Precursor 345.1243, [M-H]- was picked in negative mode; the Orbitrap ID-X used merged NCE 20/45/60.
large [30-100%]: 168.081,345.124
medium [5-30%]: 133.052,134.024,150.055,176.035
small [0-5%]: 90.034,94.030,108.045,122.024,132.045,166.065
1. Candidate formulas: C21H18N2O3 (-0.5 ppm), C14H18N8OS (-2.5 ppm), C11H24FN2O7P (+3.1 ppm), C11H27N2O6PS (-3.4 ppm); 38 CHNOPSFCl formulas within 5 ppm
2. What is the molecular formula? C21H18N2O3
3. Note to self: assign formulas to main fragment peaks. 176.035 C9H6NO3-, 168.081 C12H10N-, 166.065 C12H8N-, 150.055 C8H8NO2-, 134.024 C7H4NO2-, 133.052 C8H7NO-, 108.045 C6H6NO-, 90.034 C6H4N-
4. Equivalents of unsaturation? 14
5. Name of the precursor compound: 3-(acetylamino)phenyl diphenylcarbamate
6. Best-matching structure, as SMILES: c1(N(C(=O)Oc2cccc(NC(C)=O)c2)c2ccccc2)ccccc1
